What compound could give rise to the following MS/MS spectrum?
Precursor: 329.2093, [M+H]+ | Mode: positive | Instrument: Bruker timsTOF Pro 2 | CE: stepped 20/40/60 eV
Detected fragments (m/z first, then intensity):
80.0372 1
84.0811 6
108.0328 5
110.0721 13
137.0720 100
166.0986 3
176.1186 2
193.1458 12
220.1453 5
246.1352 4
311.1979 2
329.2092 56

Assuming [M+H]+, subtracting the adduct gives 329.2093 - 1.0073 = 328.2020 Da for the neutral.
formula_candidates=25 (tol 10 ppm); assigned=C17H24N6O; error=+2.6 ppm; rdbe=9
Fragment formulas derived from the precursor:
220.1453 C12H18N3O+, loss of C5H7N3
193.1458 C10H17N4+, loss of C7H8N2O
166.0986 C8H12N3O+, loss of C9H13N3
137.0720 C7H9N2O+, loss of C10H16N4
110.0721 C5H8N3+, loss of C12H17N3O
84.0811 C5H10N+, loss of C12H15N5O; tetrahydropyridinium (piperidine type)
Suggested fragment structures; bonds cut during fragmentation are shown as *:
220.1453 *C1CCN(C(=O)c2cc(CCC)n[nH]2)CC1
193.1458 *N1CCC(Nc2ccc(C)nn2)CC1
137.0720 *C(=O)c1cc(CCC)n[nH]1
110.0721 *Nc1ccc(C)nn1
Record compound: 6-methyl-N-[1-(3-propyl-1H-pyrazole-5-carbonyl)piperidin-4-yl]pyridazin-3-amine [C17H24N6O] CCCc1cc(C(=O)N2CCC(Nc3ccc(C)nn3)CC2)[nH]n1
